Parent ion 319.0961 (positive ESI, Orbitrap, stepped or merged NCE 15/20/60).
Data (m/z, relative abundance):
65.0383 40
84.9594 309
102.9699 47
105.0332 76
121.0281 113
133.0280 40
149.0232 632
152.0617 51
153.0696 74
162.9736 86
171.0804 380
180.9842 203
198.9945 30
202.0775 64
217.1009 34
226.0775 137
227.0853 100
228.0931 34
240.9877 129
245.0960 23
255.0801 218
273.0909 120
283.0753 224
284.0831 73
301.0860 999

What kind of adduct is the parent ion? [M+H]+
State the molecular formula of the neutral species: C20H14O4
Any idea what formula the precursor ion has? C20H15O4+
Identify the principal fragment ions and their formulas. 301.0860 C20H13O3+; 283.0753 C20H11O2+; 255.0801 C19H11O+; 171.0804 C12H11O+; 149.0232 C8H5O3+
Class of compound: Benzophenones
Which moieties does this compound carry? carboxylic acid; ketone; phenol; benzene ring
Suggested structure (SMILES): O=C(O)c1ccccc1C(=O)c1ccc(O)c(-c2ccccc2)c1
Identity: Fendizoic acid
